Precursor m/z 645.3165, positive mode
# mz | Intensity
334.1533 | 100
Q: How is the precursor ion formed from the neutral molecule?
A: [2M+Na]+
Q: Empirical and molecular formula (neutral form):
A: C18H21N3O2
Q: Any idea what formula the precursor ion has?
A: C36H42N6NaO4+
Q: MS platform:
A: Bruker timsTOF Pro 2
Q: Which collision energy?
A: stepped 20/40/60 eV
Q: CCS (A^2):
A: 250.7
